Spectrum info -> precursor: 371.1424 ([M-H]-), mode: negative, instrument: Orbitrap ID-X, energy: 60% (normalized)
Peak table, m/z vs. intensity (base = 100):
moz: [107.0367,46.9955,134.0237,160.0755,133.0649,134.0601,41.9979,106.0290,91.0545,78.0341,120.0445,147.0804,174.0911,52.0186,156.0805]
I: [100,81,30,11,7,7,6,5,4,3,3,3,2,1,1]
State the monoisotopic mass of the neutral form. 372.1508. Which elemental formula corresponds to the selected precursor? C20H23N2O3S-. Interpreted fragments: 160.0755 C10H10NO-; 134.0237 C7H4NO2-; 133.0649 C9H9O-; 107.0367 C6H5NO-; 46.9955 CH3S-. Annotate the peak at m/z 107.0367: C6H5NO-. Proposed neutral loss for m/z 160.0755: C10H13NO2S. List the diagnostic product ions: 41.9979 = cyanate. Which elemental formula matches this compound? C20H24N2O3S. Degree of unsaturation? 10. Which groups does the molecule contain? amide; methoxy; thioether; benzene ring. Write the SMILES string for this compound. COc1ccc(NC(=O)C(CCSC)NC(=O)c2ccc(C)cc2)cc1.
